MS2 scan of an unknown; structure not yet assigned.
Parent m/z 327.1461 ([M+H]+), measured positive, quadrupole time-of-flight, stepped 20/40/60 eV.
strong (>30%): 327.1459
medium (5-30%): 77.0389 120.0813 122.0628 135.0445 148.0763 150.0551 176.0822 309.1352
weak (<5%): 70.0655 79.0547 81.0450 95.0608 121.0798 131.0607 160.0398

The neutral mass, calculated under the [M+H]+ assumption, is 327.1461 - 1.0073 = 326.1388 Da.
My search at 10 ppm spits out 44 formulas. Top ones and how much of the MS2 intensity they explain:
C14H19FN4O4 -0.6 ppm, 81%
C17H18N4O3 +2.9 ppm, 92%
C12H19ClN8O +5.5 ppm, 81%
C11H19N8O2P +6.0 ppm, 92%
C14H22N4O3S -7.5 ppm, 83%
Candidate C17H18N4O3 preferred (+2.9 ppm, RDBE 11); candidates such as C11H19N8O2P achieve the same coverage only with more heteroatom kinds.
Assign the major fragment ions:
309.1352 C17H17N4O2+, loss of water (H2O)
176.0822 C9H10N3O+, loss of C8H9NO2
135.0445 C8H7O2+, loss of C9H12N4O
120.0813 C8H10N+, loss of C9H9N3O3
77.0389 C6H5+, loss of C11H14N4O3; phenyl
Annotated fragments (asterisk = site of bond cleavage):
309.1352 *C(=O)c1ccc(NC(=O)c2ccc(N3CCCC3)nn2)cc1C
176.0822 *C(=O)c1ccc(N2CCCC2)nn1
135.0445 *c1ccc(C(=O)O)c(C)c1
Compound: 2-methyl-4-[6-(pyrrolidin-1-yl)pyridazine-3-amido]benzoic acid. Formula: C17H18N4O3. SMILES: Cc1cc(NC(=O)c2ccc(N3CCCC3)nn2)ccc1C(=O)O.
